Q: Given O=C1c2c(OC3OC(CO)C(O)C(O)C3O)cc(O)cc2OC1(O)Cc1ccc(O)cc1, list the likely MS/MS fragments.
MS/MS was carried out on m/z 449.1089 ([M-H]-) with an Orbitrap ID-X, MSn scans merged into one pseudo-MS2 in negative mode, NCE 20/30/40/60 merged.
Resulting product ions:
strong (>30%): 125.024 259.060 269.044
medium (5-30%): 57.034 65.003 83.014 107.014 117.035 151.004 173.060 287.055 449.107
